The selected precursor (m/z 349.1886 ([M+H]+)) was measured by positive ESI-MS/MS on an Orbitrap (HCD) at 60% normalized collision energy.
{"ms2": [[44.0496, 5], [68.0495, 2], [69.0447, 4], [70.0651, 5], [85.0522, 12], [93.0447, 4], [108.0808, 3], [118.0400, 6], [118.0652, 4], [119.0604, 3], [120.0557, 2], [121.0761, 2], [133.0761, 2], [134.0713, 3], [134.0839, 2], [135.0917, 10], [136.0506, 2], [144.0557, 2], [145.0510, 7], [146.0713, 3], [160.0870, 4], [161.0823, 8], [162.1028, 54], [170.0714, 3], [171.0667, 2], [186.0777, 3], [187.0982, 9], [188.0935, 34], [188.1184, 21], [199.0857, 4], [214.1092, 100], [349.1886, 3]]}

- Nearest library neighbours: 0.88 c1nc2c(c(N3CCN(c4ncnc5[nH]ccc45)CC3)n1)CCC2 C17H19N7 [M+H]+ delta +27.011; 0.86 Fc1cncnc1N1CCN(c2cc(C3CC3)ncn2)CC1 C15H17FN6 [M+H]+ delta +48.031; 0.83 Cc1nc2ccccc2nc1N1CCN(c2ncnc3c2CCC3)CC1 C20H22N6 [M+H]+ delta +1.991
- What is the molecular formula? C18H20N8
- Report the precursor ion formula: C18H21N8+
- Deduced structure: c1cn(-c2cc(N3CCN(c4cc(C5CC5)ncn4)CC3)ncn2)cn1
